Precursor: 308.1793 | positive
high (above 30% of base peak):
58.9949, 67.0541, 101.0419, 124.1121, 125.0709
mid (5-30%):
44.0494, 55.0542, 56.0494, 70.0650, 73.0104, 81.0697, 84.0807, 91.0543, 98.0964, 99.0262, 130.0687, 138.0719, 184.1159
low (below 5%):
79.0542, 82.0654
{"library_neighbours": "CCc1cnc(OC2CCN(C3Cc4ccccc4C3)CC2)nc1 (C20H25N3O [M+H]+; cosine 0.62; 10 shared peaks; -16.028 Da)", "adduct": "[M+H]+", "neutral_mass": "307.1718", "formula": "C16H25N3OS", "fragments": "124.1121 C8H14N+; 101.0419 C5H9S+; 58.9949 C2H3S+", "groups": "tertiary amine, thioether, piperidine, pyrimidine", "smiles": "CCc1cnc(OC2CCN(C3CCSCC3)CC2)nc1", "instrument": "Orbitrap ID-X", "collision_energy": "NCE 60"}
